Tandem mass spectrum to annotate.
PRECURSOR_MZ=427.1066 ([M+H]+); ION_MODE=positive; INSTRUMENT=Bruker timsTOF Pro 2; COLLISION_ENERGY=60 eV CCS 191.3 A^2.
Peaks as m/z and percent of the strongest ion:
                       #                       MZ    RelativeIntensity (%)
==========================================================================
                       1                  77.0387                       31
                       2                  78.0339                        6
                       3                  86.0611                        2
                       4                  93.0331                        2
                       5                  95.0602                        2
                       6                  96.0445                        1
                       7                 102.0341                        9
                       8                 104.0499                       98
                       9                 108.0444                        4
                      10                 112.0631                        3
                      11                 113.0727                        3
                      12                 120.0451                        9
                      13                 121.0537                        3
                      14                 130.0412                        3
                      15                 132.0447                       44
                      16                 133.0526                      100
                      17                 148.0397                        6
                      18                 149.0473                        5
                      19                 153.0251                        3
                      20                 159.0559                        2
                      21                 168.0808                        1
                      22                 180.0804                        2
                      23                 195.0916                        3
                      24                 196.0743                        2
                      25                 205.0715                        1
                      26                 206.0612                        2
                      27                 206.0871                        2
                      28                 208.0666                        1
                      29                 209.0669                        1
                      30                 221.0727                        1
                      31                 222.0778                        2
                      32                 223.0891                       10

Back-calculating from [M+H]+, 427.1066 - 1.0073 yields a neutral mass of 426.0993 Da.
Mass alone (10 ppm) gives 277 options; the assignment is C20H18N4O5S, error -1.1 ppm, RDBE 14.
Breaking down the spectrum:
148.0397 C8H6NO2+, loss of C12H13N3O3S
132.0447 C8H6NO+, loss of C12H13N3O4S
120.0451 C7H6NO+, loss of C13H13N3O4S
104.0499 C7H6N+, loss of C13H13N3O5S
102.0341 C7H4N+, loss of C13H15N3O5S
78.0339 C5H4N+, loss of C15H15N3O5S
77.0387 C6H5+, loss of C14H14N4O5S; phenyl
Putative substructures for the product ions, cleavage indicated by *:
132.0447 *COc1ccccc1C#N
120.0451 *Oc1ccccc1C#N
104.0499 *c1ccccc1C#N
102.0341 *c1ccccc1C#N
Structure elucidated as Cc1noc(NS(=O)(=O)c2ccc(NC(=O)COc3ccccc3C#N)cc2)c1C; its formula is C20H18N4O5S.
Positional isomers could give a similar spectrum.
